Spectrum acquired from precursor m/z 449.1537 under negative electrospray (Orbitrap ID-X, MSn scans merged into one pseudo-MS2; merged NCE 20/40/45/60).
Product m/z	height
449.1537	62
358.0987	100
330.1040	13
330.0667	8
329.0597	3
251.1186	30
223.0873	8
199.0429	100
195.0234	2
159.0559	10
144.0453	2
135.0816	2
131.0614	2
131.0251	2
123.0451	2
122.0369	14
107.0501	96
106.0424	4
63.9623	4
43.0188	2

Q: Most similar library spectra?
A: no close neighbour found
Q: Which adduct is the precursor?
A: [M-H]-
Q: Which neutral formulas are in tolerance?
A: C28H23ClN4 (-0.3 ppm), C25H26N2O4S (-0.8 ppm), C18H23F5N6S (-3.4 ppm), C26H22N6S (-3.8 ppm); 130 CHNOPSFCl formulas within 5 ppm
Q: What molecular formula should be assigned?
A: C25H26N2O4S
Q: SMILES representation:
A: CCOc1ccc(C)cc1S(=O)(=O)Nc1ccc2c(c1)CCC(=O)N2Cc1ccccc1
